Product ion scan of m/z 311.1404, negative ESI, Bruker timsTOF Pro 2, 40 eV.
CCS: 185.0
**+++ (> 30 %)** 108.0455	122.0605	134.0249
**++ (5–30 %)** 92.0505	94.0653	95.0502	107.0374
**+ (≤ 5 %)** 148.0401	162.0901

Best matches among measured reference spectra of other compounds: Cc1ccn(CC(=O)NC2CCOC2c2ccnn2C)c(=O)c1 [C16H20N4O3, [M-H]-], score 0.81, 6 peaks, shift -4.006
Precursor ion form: [M-H]-
Possible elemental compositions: C18H20N2O3 (+0.9 ppm), C12H26Cl2N4O (-2.2 ppm), C18H20F4 (-7.8 ppm); 37 CHNOPSFCl formulas within 10 ppm
What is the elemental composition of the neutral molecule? C18H20N2O3
What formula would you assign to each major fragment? 134.0249 C7H4NO2-; 122.0605 C7H8NO-; 108.0455 C6H6NO-; 95.0502 C6H7O-; 92.0505 C6H6N-
Resolved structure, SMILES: c1(NC(=O)Cn2ccc(C)cc2=O)cccc(OCCC=C)c1
What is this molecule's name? N-[3-(but-3-en-1-yloxy)phenyl]-2-(4-methyl-2-oxo-1,2-dihydropyridin-1-yl)acetamide
